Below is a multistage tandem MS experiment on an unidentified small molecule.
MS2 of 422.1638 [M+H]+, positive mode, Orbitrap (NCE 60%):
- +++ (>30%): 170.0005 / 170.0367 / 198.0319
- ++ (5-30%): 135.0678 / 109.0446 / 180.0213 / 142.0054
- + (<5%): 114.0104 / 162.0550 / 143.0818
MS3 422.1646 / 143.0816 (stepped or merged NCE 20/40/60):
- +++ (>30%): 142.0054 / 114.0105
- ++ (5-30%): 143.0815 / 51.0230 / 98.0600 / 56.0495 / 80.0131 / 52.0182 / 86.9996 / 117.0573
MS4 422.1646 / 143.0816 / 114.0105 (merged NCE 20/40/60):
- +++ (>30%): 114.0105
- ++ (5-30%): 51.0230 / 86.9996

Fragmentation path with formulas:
C21H26ClFN3O3+, minus C15H15ClFNO gives C6H11N2O2+
1. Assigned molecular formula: C21H25ClFN3O3
2. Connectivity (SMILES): CCOc1cc(N)c(Cl)cc1C(=O)NCC1CN(Cc2ccc(F)cc2)CCO1
3. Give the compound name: Mosapride
